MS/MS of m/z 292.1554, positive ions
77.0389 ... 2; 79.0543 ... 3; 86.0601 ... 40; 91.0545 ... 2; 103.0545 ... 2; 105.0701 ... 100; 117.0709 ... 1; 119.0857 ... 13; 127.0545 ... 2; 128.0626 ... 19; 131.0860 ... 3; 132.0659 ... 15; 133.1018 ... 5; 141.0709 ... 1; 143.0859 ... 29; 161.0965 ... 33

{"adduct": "[M+H]+", "formula": "C16H21NO4", "precursor_ion": "C16H22NO4+", "fragments": "161.0965 C11H13O+, 143.0859 C11H11+, 128.0626 C10H8+, 105.0701 C8H9+, 86.0601 C4H8NO+", "rdbe": "7", "smiles": "Cc1ccc(CCCC(=O)N2CCOCC2C(=O)O)cc1", "instrument": "Bruker timsTOF Pro 2", "collision_energy": "40 eV"}
